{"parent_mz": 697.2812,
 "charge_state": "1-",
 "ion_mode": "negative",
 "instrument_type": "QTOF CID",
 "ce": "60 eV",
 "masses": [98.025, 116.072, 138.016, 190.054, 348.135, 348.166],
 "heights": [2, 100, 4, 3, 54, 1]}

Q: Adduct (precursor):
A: [2M-H]-
Q: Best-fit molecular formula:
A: C17H20FN3O4
Q: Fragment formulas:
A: 116.072 C5H10NO2-
Q: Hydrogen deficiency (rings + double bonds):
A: 9
Q: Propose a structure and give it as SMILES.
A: c1(CCC(=O)NC(C)(CC)C(=O)O)nc(-c2ccc(F)c(C)c2)no1
Q: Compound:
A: 2-{3-[3-(4-fluoro-3-methylphenyl)-1,2,4-oxadiazol-5-yl]propanamido}-2-methylbutanoic acid
